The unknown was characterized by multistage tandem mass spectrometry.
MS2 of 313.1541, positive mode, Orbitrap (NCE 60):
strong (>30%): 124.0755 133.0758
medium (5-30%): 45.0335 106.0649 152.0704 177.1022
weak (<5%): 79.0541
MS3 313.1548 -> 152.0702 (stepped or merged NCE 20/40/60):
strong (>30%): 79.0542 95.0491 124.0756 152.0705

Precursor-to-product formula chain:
C18H21N2O3+ -(C10H11NO)-> C8H10NO2+
Question: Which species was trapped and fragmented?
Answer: [M+H]+
Question: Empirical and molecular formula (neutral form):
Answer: C18H20N2O3
Question: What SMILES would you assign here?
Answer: COc1ccc2c(c1)OCCN(C(=O)c1ncc(C)cc1C)C2
